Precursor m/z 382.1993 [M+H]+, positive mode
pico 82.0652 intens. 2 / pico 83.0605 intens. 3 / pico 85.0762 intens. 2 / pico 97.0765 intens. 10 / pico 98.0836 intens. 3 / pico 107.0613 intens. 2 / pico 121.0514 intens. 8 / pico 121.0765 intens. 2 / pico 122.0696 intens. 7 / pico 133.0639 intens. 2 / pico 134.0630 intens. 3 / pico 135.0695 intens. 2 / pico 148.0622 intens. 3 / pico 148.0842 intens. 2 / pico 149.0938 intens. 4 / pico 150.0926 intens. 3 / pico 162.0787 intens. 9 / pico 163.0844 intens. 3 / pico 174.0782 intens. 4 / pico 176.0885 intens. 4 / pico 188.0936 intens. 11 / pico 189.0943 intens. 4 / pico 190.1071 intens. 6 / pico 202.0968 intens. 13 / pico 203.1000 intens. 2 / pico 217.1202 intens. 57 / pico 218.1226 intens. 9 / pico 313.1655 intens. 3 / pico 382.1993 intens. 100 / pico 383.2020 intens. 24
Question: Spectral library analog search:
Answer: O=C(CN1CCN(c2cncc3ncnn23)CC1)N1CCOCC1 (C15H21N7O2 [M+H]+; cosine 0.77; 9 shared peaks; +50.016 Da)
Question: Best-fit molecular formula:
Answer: C19H23N7O2
Question: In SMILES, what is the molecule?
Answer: CCOc1ccccc1NC(=O)CN1CCN(c2ccc3nncn3n2)CC1
Question: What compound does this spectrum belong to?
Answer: N-(2-ethoxyphenyl)-2-(4-{[1,2,4]triazolo[4,3-b]pyridazin-6-yl}piperazin-1-yl)acetamide
Question: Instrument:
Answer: Bruker timsTOF Pro 2
Question: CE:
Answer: stepped 20/40/60 eV
Question: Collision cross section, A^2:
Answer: 190.2
